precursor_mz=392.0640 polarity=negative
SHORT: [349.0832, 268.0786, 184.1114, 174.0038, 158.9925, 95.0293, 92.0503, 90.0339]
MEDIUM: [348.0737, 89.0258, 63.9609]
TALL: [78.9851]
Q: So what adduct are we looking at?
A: [M-H]-
Q: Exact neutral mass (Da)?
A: 393.0716
Q: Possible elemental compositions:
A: C15H20FNO6S2 (-0.8 ppm), C20H18Cl2FNO2 (+3.6 ppm), C11H19F3N3O5PS (-5.7 ppm), C24H12FN3S (-5.9 ppm), C14H23Cl2F2NO3S (-7.9 ppm); 176 CHNOPSFCl formulas within 10 ppm
Q: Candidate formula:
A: C15H20FNO6S2
Q: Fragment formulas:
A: 348.0737 C14H19FNO4S2-; 158.9925 C6H4FO2S-; 95.0293 C6H4F-; 78.9851 CH3O2S-; 63.9609 O2S-
Q: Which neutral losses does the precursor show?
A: CO2 (carbon dioxide) to 348.0737
Q: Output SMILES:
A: CS(=O)(=O)CC1CCC(NS(=O)(=O)c2ccc(C(=O)O)cc2F)CC1
Q: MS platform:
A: Bruker timsTOF Pro 2
Q: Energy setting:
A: 40 eV
Q: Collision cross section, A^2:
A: 191.7
